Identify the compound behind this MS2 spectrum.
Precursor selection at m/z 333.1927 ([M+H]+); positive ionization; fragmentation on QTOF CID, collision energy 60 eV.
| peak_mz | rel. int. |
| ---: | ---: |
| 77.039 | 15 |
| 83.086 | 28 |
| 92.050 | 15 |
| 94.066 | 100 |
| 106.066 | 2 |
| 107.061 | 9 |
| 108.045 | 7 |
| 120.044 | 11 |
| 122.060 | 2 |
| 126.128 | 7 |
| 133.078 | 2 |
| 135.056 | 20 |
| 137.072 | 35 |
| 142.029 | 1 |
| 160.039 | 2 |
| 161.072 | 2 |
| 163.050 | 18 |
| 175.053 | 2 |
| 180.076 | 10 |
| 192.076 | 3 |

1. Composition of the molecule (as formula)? C17H24N4O3
2. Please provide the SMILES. CN(CC(=O)Nc1cc(C(N)=O)cc(C(N)=O)c1)C1CCCCC1
